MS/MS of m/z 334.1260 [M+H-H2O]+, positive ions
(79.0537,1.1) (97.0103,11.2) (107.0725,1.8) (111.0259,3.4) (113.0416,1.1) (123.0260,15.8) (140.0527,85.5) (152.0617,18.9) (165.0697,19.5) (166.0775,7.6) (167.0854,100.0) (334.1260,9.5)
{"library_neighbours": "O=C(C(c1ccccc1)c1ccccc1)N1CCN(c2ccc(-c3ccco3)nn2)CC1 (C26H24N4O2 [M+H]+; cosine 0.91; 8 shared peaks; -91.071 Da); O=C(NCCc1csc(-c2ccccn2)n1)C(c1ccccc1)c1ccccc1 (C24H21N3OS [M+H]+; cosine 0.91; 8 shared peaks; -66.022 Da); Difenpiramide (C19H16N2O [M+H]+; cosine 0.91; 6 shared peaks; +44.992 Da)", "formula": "C21H21NO2S", "precursor_ion": "C21H20NOS+", "fragments": "167.0854 C13H11+, 165.0697 C13H9+, 140.0527 C7H10NS+", "smiles": "Cc1ccsc1C(O)CNC(=O)C(c1ccccc1)c1ccccc1", "instrument": "Orbitrap ID-X", "collision_energy": "merged NCE 20/30/60"}
